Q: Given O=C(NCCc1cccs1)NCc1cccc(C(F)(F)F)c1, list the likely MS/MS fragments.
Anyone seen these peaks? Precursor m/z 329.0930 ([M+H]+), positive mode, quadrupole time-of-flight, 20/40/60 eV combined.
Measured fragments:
67.0546:3 77.0390:9[C6H5+] 99.0264:3[C5H7S+] 109.0453:5[C7H6F+] 111.0267:100[C6H7S+] 113.0225:6 128.0533:22[C6H10NS+] 159.0421:20[C8H6F3+] 199.0683:3[C9H9F2N2O+] 219.0748:9[C9H10F3N2O+] 329.0932:5[C15H16F3N2OS+]
